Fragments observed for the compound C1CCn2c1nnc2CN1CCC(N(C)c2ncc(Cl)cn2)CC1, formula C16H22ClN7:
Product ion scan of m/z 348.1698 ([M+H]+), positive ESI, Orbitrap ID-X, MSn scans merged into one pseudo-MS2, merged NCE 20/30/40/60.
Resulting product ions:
MZ = { 42.0338, 44.0494, 53.0386, 55.0542, 68.0494, 81.0572, 85.9791, 96.0806, 115.0057, 131.0006, 142.0166, 144.0322, 156.0321, 166.0166, 180.0323, 181.0401, 196.0635, 205.1448, 239.1058, 348.1694 };
rel_int = { 9, 12, 7, 5, 18, 3, 5, 28, 6, 7, 28, 9, 4, 4, 10, 12, 100, 9, 45, 27 };
